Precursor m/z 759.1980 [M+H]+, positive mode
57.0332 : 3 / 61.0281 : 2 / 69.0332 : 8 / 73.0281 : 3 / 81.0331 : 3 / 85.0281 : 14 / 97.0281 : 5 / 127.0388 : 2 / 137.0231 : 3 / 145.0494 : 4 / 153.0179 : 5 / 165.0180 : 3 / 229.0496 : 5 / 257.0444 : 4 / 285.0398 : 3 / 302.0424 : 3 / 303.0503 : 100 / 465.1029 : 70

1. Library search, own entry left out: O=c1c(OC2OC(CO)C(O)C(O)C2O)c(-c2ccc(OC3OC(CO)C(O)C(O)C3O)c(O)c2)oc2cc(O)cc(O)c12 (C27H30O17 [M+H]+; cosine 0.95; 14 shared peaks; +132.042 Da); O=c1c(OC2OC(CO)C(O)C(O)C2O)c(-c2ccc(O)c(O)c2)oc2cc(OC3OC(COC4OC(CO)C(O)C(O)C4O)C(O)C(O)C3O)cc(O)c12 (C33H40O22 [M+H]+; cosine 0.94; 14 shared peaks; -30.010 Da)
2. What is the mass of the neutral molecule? 758.1906
3. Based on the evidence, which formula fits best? C32H38O21
4. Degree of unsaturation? 14
5. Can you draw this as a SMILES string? O=c1c(OC2OC(CO)C(O)C(OC3OC(CO)C(O)C(O)C3OC3OCC(O)C(O)C3O)C2O)c(-c2ccc(O)c(O)c2)oc2cc(O)cc(O)c12
6. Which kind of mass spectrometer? Orbitrap ID-X
7. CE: merged NCE 15/20/60
